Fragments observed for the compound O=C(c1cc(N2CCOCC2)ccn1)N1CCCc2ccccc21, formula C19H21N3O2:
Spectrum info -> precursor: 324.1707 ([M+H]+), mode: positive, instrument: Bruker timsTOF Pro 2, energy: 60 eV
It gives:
mid (5 to 30%): m/z 91.030 [C5H3N2+] 93.045 [C5H5N2+] 107.062 [C6H7N2+] 119.061 [C7H7N2+] 135.092 [C8H11N2+] 137.072 [C7H9N2O+]
high (over 30%): m/z 92.050 [C6H6N+] 163.088 [C9H11N2O+]
Ion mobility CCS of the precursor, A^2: 173.8
